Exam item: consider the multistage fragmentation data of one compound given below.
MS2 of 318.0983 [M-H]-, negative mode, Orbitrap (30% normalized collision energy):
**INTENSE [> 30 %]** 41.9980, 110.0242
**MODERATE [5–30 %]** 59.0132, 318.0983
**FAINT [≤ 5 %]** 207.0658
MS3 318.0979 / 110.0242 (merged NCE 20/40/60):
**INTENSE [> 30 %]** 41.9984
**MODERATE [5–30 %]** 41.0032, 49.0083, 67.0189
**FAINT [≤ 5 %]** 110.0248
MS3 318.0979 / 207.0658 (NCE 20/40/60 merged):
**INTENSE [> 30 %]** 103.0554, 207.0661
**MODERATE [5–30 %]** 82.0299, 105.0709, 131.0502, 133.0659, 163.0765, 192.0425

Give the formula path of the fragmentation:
C16H16NO6-, minus C11H12O4 gives C5H4NO2-
C16H16NO6-, minus C5H5NO2 gives C11H11O4-
{"formula": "C16H17NO6", "smiles": "COc1ccc(C(CC(=O)O)NC(=O)c2ccco2)cc1OC"}
